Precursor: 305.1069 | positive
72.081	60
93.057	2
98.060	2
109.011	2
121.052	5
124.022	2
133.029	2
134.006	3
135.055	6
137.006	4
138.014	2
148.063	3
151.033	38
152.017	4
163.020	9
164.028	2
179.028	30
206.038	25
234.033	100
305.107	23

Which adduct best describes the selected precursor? [M+H]+
So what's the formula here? C14H16N4O2S
Assign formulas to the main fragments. 234.033 C10H8N3O2S+, 206.038 C9H8N3OS+, 121.052 C7H7NO+, 72.081 C4H10N+
Write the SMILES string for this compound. Cc1ccc(C(c2sc3ncnn3c2O)N2CCCC2)o1
Instrument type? Orbitrap ID-X
Which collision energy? NCE 15/20/30/60 merged
